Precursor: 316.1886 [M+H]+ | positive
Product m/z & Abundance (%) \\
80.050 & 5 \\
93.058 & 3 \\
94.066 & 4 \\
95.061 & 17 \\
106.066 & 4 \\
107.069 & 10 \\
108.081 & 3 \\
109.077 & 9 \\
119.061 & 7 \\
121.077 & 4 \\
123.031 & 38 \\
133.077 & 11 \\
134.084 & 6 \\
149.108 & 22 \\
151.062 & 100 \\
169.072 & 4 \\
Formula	C15H21N7O
Fragments	151.062 C6H7N4O+; 149.108 C9H13N2+; 123.031 C4H3N4O+
Smiles	CC1(C)Cc2[nH]ncc2CN(C(=O)c2nc3n(n2)CCCN3)C1
Instrument	Bruker timsTOF Pro 2
Collision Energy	60 eV
Ccs	173.1
